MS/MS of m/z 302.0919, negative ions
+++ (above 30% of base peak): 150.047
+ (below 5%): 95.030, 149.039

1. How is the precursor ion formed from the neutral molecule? [M-H]-
2. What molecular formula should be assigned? C13H13F4N3O
3. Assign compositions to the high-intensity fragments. 150.047 C7H5FN3-
4. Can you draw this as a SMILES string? CC(C)(CC(=O)Nc1n[nH]c2cc(F)ccc12)C(F)(F)F
5. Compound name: 4,4,4-trifluoro-N-(6-fluoro-1H-indazol-3-yl)-3,3-dimethylbutanamide
6. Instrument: Bruker timsTOF Pro 2
7. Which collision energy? 40 eV
8. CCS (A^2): 160.6
